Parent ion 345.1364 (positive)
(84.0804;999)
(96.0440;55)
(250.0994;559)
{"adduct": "[M+H]+", "neutral_mass": "344.1292", "formula": "C19H21ClN2O2", "diagnostic_ions": "84.0804 = tetrahydropyridinium (piperidine type)", "smiles": "C(Cc1cccc(Cl)c1)C(=O)N1CCCC(Oc2ccncc2)C1", "instrument": "Orbitrap ID-X", "collision_energy": "NCE 30%"}
